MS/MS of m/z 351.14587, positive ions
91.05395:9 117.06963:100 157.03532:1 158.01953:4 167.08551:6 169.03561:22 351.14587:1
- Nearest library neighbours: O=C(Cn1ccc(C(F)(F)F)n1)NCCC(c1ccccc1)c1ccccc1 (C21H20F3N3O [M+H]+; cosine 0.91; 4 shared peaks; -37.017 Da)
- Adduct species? [M+H]+
- Empirical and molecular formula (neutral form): C19H18N4O3
- Note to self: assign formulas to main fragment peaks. 169.03561 C5H5N4O3+, 167.08551 C13H11+, 117.06963 C9H9+, 91.05395 C7H7+
- Interpret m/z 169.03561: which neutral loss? C14H14
- Substructure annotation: amide, benzene ring
- Elucidated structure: [nH]1c(=O)[nH]nc(C(=O)NCCC(c2ccccc2)c2ccccc2)c1=O
- Instrument: Orbitrap ID-X
- Energy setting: NCE 30
